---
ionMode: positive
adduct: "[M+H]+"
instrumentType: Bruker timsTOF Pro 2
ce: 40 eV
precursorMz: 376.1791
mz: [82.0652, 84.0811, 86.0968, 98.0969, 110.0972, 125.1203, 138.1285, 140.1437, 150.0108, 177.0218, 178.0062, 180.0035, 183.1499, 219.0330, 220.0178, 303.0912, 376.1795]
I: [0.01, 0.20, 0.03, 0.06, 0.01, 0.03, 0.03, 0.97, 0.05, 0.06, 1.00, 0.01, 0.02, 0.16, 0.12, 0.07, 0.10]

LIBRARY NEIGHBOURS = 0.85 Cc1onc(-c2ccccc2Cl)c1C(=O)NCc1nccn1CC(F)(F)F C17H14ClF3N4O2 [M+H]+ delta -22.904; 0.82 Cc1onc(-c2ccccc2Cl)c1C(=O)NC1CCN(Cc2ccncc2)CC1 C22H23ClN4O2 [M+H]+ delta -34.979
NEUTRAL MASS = 375.1714
CANDIDATE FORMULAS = C20H26ClN3O2 (+1.2 ppm), C14H26F4N3O2P (+5.2 ppm), C17H26FNO7 (+6.6 ppm), C11H27FN5O6P (+9.4 ppm); 72 CHNOPSFCl formulas within 10 ppm
FORMULA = C20H26ClN3O2
FRAGMENTS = 220.0178 C11H7ClNO2+, 219.0330 C11H8ClN2O+, 178.0062 C9H5ClNO+, 140.1437 C9H18N+, 84.0811 C5H10N+
DIAGNOSTIC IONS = 84.0811 = tetrahydropyridinium (piperidine type)
RDBE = 9
SMILES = Cc1onc(-c2ccccc2Cl)c1C(=O)NC1CCN(CC(C)C)CC1
NAME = 3-(2-chlorophenyl)-5-methyl-N-[1-(2-methylpropyl)piperidin-4-yl]-1,2-oxazole-4-carboxamide
